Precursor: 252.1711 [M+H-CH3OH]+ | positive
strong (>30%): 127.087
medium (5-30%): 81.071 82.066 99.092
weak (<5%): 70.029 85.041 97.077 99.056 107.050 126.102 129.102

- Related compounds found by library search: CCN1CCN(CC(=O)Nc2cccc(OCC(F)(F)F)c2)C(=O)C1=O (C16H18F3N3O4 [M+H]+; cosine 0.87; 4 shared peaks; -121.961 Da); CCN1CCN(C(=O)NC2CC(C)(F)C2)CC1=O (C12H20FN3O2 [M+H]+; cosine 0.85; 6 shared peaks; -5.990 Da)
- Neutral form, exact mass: 283.1896
- Elemental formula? C14H25N3O3
- SMILES: CCN1CCN(C(=O)NC(C)C2(OC)CCC2)CC1=O
- Instrument: Bruker timsTOF Pro 2
- Which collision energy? 40 eV
- Collision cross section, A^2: 162.3
